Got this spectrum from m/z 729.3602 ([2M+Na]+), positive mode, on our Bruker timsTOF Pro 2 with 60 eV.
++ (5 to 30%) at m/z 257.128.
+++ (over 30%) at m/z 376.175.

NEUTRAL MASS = 353.1852
FORMULA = C19H23N5O2
FRAGMENTS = 376.175 C19H23N5NaO2+
SMILES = O=C(Cn1nnn(-c2ccccc2)c1=O)NC12CC3CC(CC(C3)C1)C2
